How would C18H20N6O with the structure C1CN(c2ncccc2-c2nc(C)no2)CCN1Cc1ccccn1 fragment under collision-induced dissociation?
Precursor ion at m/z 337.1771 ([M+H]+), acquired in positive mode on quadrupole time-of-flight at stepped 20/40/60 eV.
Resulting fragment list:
[92.0499,8] C6H6N+, [93.0578,3] C6H7N+, [119.0246,3], [119.0611,5] C7H7N2+, [120.0689,37] C7H8N2+, [135.0923,8] C8H11N2+, [145.0769,3] C9H9N2+, [162.0668,6] C8H8N3O+, [203.0936,100] C10H11N4O+, [229.1089,12] C12H13N4O+, [337.1770,84] C18H21N6O+
